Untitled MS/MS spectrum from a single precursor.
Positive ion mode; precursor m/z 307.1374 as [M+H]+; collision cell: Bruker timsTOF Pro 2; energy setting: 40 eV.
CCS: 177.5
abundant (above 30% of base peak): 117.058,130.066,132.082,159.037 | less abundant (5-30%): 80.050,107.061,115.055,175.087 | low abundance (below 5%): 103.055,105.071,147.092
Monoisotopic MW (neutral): 306.1292
What's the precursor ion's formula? C15H17F2N4O+
Interpret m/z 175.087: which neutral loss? C5H6F2N2
Composition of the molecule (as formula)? C15H16F2N4O
Proposed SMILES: Cn1nc(C(=O)NC(c2cccnc2)C2CC2)cc1C(F)F
